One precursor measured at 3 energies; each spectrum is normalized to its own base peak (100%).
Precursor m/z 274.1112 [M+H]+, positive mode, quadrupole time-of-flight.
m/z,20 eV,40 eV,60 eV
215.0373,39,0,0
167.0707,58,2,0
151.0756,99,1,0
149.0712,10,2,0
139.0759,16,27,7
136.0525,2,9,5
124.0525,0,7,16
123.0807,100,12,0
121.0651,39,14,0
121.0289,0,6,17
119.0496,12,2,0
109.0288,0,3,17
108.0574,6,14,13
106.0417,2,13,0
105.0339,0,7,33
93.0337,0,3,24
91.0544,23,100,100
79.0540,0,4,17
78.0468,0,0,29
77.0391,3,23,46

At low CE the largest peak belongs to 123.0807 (C8H11O+); by high CE, 91.0544 (C7H7+) is largest.
Base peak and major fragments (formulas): 215.0373 C9H11O4S+, 151.0756 C9H11O2+, 139.0759 C8H11O2+, 123.0807 C8H11O+, 121.0651 C8H9O+, 119.0496 C8H7O+, 108.0574 C7H8O+, 106.0417 C7H6O+
What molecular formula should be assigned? C12H19NO4S
Which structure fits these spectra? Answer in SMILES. O=S(=O)(NCCC)c1cc(OC)c(C)cc1OC
What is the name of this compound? 2,5-dimethoxy-4-methyl-N-propylbenzene-1-sulfonamide
